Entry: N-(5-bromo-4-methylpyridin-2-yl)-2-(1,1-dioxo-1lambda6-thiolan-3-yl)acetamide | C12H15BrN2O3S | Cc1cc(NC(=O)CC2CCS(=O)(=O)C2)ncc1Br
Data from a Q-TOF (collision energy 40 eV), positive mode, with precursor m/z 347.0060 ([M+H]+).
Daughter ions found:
peakList = [
    (67.0543, 2, "C5H7+"),
    (69.0704, 2, "C5H9+"),
    (108.0678, 6),
    (133.0321, 44, "C5H9O2S+"),
    (161.0272, 17, "C6H9O3S+"),
    (169.9607, 20, "C6H5BrN+"),
    (186.9866, 100, "C6H8BrN2+"),
    (187.9716, 7),
    (252.9987, 11, "C10H10BrN2O+")
]
CCS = 168.9
